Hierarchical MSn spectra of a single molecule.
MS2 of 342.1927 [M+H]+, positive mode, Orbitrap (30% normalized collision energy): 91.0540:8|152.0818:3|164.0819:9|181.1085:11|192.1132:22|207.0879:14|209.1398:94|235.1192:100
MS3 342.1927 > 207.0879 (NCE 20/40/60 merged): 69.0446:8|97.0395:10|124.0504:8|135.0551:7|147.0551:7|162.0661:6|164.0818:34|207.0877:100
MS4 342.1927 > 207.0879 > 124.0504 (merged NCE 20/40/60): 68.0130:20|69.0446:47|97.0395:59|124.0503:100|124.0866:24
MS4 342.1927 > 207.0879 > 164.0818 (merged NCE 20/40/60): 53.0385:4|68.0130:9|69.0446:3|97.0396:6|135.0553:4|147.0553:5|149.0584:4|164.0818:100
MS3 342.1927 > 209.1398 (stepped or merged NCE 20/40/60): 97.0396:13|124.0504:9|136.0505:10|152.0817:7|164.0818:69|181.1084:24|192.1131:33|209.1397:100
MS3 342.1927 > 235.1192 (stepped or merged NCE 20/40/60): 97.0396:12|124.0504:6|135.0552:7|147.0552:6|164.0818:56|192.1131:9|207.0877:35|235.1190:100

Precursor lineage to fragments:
C18H24N5O2+ -(C9H13N)-> C9H11N4O2+ -(C4H5NO)-> C5H6N3O+
C18H24N5O2+ -(C9H13N)-> C9H11N4O2+ -(CHNO)-> C8H10N3O+
C18H24N5O2+ -(C8H7NO)-> C10H17N4O+
C18H24N5O2+ -(C7H9N)-> C11H15N4O2+
What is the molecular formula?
C18H23N5O2
Structure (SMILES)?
CCOc1nccnc1N1CCC(NC(=O)NCc2ccccc2)C1
Name:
1-BENZYL-3-[1-(3-ETHOXYPYRAZIN-2-YL)PYRROLIDIN-3-YL]UREA
